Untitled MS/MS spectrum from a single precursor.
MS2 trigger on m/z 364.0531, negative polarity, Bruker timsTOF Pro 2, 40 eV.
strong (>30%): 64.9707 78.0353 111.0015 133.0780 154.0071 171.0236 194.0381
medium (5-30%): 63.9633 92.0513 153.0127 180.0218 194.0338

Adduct [M-H]- -> M = 364.0531 + 1.0073 = 365.0604 Da
formula_candidates=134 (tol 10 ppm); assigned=C16H16ClN3O3S; error=+0.8 ppm; rdbe=10
Annotated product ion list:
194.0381 C10H9ClNO-, loss of C6H6N2O2S
171.0236 C6H7N2O2S-, loss of C10H8ClNO
154.0071 C7H5ClNO-, loss of C9H10N2O2S
153.0127 C6H5N2OS-, loss of C10H10ClNO2
92.0513 C6H6N-, loss of C10H9ClN2O3S
78.0353 C5H4N-, loss of C11H11ClN2O3S
64.9707 HO2S-, loss of C16H14ClN3O
Likely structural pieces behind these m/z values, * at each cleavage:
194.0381 *C1CN(C(=O)c2cccc(Cl)c2)C1
171.0236 *S(=O)(=O)NCc1cccnc1
154.0071 *N(*)C(=O)c1cccc(Cl)c1
92.0513 *Cc1cccnc1
Note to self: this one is O=C(c1cccc(Cl)c1)N1CC(S(=O)(=O)NCc2cccnc2)C1, C16H16ClN3O3S.
A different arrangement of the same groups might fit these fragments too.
